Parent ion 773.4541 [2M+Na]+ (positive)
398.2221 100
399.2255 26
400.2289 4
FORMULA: C21H30FN3O2
INSTRUMENT: Bruker timsTOF Pro 2
COLLISION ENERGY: 40 eV
CCS: 270.6
